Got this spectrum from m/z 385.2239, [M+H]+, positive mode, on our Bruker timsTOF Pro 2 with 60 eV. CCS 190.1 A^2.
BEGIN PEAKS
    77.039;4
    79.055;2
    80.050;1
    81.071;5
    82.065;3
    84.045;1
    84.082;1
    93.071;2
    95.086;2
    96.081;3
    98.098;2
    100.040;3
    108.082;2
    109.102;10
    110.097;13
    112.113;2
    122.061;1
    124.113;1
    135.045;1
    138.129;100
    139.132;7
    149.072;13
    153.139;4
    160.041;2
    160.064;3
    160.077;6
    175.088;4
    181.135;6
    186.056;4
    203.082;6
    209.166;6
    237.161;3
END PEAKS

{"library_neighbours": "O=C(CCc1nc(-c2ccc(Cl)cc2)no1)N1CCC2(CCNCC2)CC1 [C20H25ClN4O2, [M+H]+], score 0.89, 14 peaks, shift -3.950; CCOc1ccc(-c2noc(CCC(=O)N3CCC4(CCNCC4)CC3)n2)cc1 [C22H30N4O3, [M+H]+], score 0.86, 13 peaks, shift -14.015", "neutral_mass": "384.2161", "candidate_formulas": "C21H28N4O3 (+1.3 ppm), C15H34Cl2N6O (-1.3 ppm), C18H32ClF3N2O (+2.9 ppm); 58 CHNOPSFCl formulas within 10 ppm", "formula": "C21H28N4O3", "diagnostic_ions": "77.039 = phenyl", "smiles": "COc1ccc(-c2noc(CCC(=O)N3CCC4(CCNCC4)CC3)n2)cc1"}
